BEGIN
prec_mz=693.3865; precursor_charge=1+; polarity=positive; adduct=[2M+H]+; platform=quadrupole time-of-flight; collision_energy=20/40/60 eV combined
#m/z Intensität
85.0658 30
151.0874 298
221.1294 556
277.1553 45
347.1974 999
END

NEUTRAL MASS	346.1893
FORMULA	C19H26N2O4
FRAGMENTS	347.1974 C19H27N2O4+; 277.1553 C15H21N2O3+; 221.1294 C12H17N2O2+; 151.0874 C8H11N2O+
RDBE	8
GROUPS	amide, lactam, benzene ring
SMILES	CC1(C)COc2ccc(NC(=O)CC3CCCCO3)cc2N(C)C1=O
